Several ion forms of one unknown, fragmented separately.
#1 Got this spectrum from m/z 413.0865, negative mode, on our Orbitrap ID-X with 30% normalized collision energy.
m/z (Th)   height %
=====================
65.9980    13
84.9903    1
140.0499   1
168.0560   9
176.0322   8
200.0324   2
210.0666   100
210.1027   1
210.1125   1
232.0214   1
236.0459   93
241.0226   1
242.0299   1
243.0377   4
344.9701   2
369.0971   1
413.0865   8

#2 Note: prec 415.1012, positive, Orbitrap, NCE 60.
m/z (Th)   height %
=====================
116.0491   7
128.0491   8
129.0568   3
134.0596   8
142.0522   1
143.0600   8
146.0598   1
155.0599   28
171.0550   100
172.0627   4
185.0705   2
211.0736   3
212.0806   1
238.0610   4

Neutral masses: 414.0938 from 413.0865 as [M-H]-, 414.0939 from 415.1012 as [M+H]+.
{"formula": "C20H13F3N4O3", "fragments": "from the [M-H]- precursor, 236.0459 C13H6N3O2-, 210.0666 C12H8N3O-, 168.0560 C10H6N3-, 65.9980 C3NO-", "smiles": "O=C(Cc1nnc(-c2ccc3ncccc3c2)o1)Nc1ccc(OC(F)(F)F)cc1"}
